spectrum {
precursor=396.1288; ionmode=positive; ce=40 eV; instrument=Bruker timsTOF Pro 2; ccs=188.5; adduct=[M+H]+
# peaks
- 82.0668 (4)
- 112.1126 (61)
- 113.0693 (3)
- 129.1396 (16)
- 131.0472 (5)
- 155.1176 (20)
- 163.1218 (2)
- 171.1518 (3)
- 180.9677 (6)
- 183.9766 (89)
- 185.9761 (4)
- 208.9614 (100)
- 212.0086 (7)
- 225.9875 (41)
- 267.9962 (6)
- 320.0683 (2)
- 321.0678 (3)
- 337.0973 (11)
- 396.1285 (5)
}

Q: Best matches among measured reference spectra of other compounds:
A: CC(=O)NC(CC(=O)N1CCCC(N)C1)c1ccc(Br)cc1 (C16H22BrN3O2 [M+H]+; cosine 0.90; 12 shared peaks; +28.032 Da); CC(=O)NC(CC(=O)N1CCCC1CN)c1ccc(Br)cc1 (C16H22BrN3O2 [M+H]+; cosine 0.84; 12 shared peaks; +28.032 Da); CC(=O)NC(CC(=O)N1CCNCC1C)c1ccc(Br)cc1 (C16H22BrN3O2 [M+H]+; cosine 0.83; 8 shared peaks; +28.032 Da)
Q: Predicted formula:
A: C18H26BrN3O2
Q: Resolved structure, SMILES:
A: CC(=O)NC(CC(=O)N1CCCC(C(C)N)C1)c1ccc(Br)cc1
